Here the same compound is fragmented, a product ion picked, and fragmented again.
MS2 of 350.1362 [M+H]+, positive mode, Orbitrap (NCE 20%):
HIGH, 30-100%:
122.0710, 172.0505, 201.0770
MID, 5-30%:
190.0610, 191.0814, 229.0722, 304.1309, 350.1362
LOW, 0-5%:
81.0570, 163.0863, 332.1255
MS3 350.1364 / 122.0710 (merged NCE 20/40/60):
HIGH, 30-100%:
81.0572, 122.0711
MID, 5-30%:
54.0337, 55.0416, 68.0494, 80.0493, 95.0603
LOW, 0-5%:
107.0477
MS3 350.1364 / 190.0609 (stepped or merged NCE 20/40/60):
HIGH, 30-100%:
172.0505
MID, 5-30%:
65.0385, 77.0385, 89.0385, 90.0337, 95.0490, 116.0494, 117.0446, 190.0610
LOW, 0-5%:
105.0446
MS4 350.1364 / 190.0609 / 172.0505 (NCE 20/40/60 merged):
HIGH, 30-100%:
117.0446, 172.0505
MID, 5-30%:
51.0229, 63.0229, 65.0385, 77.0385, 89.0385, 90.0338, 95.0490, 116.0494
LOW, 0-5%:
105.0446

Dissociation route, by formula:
C17H16N7O2+, minus C11H8N4O2 gives C6H8N3+
C17H16N7O2+, minus C8H8N4 gives C9H8N3O2+, minus H2O gives C9H6N3O+
Q: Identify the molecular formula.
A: C17H15N7O2
Q: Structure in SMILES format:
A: N(Cc1nc(-c2cccn2C)no1)C(=O)c1cnn(-c2ccccc2)n1
